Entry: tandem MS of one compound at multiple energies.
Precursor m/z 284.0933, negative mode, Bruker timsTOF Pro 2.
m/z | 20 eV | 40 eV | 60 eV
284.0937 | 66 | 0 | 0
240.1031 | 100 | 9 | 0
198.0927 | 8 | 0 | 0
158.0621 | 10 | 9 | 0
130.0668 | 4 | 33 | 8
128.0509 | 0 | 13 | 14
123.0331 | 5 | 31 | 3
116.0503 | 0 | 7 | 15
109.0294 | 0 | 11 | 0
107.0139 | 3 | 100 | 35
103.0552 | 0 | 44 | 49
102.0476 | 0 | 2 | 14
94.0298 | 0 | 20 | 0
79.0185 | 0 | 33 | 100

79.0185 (C5H3O-) becomes the base peak at high energy, while 240.1031 (C15H14NO2-) holds that role at low energy.
Fragmented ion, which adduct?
[M-H]-
Suggest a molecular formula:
C16H15NO4
Compound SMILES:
O=C(O)c1cccc2c1CN(C(=O)Cc1ccoc1)CC2
State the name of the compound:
2-[2-(furan-3-yl)acetyl]-1,2,3,4-tetrahydroisoquinoline-8-carboxylic acid
